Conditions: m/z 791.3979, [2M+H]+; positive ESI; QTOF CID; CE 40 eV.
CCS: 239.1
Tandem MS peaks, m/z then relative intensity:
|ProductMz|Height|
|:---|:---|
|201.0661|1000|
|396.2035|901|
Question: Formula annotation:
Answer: C21H25N5O3
Question: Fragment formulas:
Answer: 396.2035 C21H26N5O3+; 201.0661 C11H9N2O2+
Question: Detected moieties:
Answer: amide, benzene ring, piperidine, imidazole
Question: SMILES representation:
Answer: CC(C)c1nc(C2CCN(C(=O)c3ccc4c(c3)[nH]c(=O)n4C3CC3)CC2)no1
